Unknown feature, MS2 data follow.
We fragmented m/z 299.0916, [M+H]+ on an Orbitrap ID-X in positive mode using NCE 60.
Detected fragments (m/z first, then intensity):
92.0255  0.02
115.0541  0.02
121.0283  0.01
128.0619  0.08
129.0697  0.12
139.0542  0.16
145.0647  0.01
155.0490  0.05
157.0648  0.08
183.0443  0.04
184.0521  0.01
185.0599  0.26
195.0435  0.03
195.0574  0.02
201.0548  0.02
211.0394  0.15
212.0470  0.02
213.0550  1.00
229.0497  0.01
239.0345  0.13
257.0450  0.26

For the [M+H]+ case the neutral comes to 299.0916 - 1.0073 = 298.0843 Da.
Candidates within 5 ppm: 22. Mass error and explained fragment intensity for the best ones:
C8H16FN4O5P +0.3 ppm, 97%
C17H14O5 +0.7 ppm, 99%
C15H16F2O2S +1.4 ppm, 96%
C10H14N6O3S -1.6 ppm, 99%
C11H15N4O4P +4.1 ppm, 90%
Equal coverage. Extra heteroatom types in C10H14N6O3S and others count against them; C17H14O5 stands (+0.7 ppm, RDBE 11).
So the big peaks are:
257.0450 C14H9O5+, loss of propene (C3H6)
239.0345 C14H7O4+, loss of C3H8O
213.0550 C13H9O3+, loss of C4H6O2
211.0394 C13H7O3+, loss of C4H8O2
195.0435 C13H7O2+, loss of C4H8O3
185.0599 C12H9O2+, loss of C5H6O3
183.0443 C12H7O2+, loss of C5H8O3
Fragment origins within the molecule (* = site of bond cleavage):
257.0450 *Oc1ccc2c(=O)c3cc(C(=O)O)ccc3oc2c1
239.0345 *c1ccc2c(=O)c3cc(C(=O)O)ccc3oc2c1
213.0550 *Oc1ccc2c(=O)c3cc(*)ccc3oc2c1
211.0394 *Oc1ccc2c(=O)c3cc(*)ccc3oc2c1
Chemical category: Benzopyrans / 1-benzopyrans
Assigned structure c1cc2c(=O)c3cc(C(=O)O)ccc3oc2cc1OC(C)C; molecular formula C17H14O5.
